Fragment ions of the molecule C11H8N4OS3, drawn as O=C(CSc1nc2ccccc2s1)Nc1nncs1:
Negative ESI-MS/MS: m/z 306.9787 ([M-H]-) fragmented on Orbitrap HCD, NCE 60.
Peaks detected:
major, above 30% of base peak: 165.9780 [C7H4NS2-], 174.0120. moderate, 5-30%: 57.9750 [CNS-], 134.0061 [C7H4NS-], 149.0169. minor, below 5%: 99.9968 [C2H2N3S-], 150.0010.
